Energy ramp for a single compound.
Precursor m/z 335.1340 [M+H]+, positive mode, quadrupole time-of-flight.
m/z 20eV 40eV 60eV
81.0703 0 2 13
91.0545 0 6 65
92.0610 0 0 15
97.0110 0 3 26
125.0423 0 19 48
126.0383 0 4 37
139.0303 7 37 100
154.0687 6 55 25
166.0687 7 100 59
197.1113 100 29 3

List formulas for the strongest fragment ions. 166.0687 C9H12NS+, 154.0687 C8H12NS+, 139.0303 C6H4FN2O+, 125.0423 C7H9S+, 97.0110 C5H5S+, 81.0703 C6H9+. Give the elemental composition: C16H19FN4OS. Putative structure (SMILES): n1c(C)sc2c1C(CN(C)C(=O)Nc1ccncc1F)CCC2. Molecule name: 1-(3-fluoropyridin-4-yl)-3-methyl-3-[(2-methyl-4,5,6,7-tetrahydro-1,3-benzothiazol-4-yl)methyl]urea.
